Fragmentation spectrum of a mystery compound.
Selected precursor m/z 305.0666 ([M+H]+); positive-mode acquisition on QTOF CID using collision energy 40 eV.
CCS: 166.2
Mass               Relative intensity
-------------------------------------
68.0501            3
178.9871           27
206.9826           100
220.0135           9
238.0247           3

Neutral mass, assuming [M+H]+: 305.0666 - 1.0073 = 304.0593 Da.
67 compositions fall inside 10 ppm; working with C13H12ClF3N2O (+1.0 ppm; RDBE 7).
Here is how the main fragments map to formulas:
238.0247 C9H8ClF3NO+, loss of C4H5N
220.0135 C9H6ClF3N+, loss of C4H7NO
206.9826 C8H3ClF3O+, loss of C5H10N2
178.9871 C7H3ClF3+, loss of C6H10N2O
Interpreted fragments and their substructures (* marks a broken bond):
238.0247 *N(C)C(=O)c1cc(Cl)cc(C(F)(F)F)c1
206.9826 *C(=O)c1cc(Cl)cc(C(F)(F)F)c1
178.9871 *c1cc(Cl)cc(C(F)(F)F)c1
Structure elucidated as Clc1cc(C(=O)N(C)C(C)CC#N)cc(C(F)(F)F)c1; its formula is C13H12ClF3N2O.
